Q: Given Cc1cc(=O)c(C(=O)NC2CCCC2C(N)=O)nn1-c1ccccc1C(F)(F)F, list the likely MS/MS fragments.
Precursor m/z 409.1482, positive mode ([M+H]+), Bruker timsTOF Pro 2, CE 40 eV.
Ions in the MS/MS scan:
67.054 5
95.049 100
253.059 31
280.069 22
281.053 40
298.080 80
CCS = 186.7
